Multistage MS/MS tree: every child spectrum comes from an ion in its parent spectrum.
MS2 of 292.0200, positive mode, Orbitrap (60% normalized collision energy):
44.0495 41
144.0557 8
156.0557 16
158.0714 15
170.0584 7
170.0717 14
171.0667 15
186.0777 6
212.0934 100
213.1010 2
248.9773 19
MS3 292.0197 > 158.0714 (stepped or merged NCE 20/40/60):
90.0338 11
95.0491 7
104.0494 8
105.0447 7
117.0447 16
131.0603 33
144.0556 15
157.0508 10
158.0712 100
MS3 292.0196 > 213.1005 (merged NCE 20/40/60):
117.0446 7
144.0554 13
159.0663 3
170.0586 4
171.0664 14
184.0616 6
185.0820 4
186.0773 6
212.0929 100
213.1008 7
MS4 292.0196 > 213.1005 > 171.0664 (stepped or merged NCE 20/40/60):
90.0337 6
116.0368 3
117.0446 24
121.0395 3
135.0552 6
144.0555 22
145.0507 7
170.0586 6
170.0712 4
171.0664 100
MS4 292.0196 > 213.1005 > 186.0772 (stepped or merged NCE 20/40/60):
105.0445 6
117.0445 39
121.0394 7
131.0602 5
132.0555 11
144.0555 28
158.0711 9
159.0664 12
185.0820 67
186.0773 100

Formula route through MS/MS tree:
C11H11BrN5+ -(Br)-> C11H11N5+ -(C2H4N)-> C9H7N4+
C11H11BrN5+ -(Br)-> C11H11N5+ -(C2H3)-> C9H8N5+
{"adduct": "[M+H]+", "formula": "C11H10BrN5", "class": "Organoheterocyclic compounds > Diazanaphthalenes > Benzodiazines", "smiles": "Brc1c(NC2=NCCN2)ccc2nccnc12", "name": "brimonidine"}
